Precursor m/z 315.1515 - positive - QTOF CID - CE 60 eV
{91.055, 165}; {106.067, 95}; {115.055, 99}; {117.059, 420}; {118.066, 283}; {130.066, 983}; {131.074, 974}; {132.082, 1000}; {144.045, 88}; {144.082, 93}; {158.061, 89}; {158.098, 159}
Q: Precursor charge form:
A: [M+H]+
Q: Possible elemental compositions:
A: C18H22N2OS (-3.4 ppm), C18H19FN2O2 (+3.7 ppm), C13H25F2O4P (-5.2 ppm), C13H22N4O3S (+9.4 ppm); 40 CHNOPSFCl formulas within 10 ppm
Q: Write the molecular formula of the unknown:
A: C18H19FN2O2
Q: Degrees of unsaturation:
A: 10
Q: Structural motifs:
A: amide, aniline nitrogen, benzene ring, aryl fluoride
Q: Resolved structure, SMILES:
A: NC(=O)c1cccc2c1CCCN2CCOc1ccccc1F
